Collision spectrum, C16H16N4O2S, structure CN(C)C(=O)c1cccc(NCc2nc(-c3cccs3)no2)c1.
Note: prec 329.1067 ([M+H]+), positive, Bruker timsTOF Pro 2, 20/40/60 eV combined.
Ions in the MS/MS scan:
177.1031/100% [C10H13N2O+] 284.0495/22% [C14H10N3O2S+] 132.0450/21% [C8H6NO+] 106.0655/21% [C7H8N+] 134.0608/16% [C8H8NO+] 104.0499/15% [C7H6N+]
329.1072/13% [C16H17N4O2S+]
